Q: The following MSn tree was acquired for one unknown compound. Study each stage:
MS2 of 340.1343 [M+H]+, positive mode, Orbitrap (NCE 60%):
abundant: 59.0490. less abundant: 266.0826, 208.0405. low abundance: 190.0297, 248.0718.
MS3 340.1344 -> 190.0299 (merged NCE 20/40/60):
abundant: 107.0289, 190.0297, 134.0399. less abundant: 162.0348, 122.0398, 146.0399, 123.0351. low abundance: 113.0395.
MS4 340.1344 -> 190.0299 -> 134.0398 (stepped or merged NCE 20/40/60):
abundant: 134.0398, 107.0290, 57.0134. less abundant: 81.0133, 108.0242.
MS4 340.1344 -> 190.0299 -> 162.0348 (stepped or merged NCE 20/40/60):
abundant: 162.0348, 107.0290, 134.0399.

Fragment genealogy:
C20H19FNO3+ -(C10H14O)-> C10H5FNO2+ -(C2O2)-> C8H5FN+
C20H19FNO3+ -(C10H14O)-> C10H5FNO2+ -(CO)-> C9H5FNO+
{"formula": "C20H18FNO3", "smiles": "COCCn1cc(C(=O)c2ccc(C)cc2)c(=O)c2cc(F)ccc21"}
